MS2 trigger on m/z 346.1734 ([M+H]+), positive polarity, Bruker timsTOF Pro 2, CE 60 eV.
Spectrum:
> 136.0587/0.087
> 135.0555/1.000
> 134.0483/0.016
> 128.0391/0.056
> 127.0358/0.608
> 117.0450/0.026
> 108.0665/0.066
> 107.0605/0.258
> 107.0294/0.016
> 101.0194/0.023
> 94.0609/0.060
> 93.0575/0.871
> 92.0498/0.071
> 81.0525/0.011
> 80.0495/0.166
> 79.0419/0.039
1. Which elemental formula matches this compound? C19H21F2N3O
2. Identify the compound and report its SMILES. O=C(NCc1ccncc1)N(Cc1cc(F)ccc1F)C1CCCC1
